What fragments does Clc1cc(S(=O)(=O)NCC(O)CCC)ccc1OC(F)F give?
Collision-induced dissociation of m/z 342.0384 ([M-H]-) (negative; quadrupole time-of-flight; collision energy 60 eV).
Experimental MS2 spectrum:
m/z  Int.
255.964  0.04
205.968  0.05
141.983  0.07
140.998  0.15
126.996  1.00
122.025  0.20
105.022  0.11
88.020  0.03
